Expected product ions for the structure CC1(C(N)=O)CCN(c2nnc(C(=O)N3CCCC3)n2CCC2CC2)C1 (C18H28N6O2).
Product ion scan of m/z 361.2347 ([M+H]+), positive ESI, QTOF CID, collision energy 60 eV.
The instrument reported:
mz: [69.0699,80.0499,82.0654,93.0449,94.0655,121.0763,149.0733,177.0775,248.1517]
h: [2,4,3,3,12,9,12,100,23]
ann: ["C5H9+","C5H6N+","C5H8N+","C5H5N2+","C6H8N+","C7H9N2+",null,"C8H9N4O+","C12H18N5O+"]
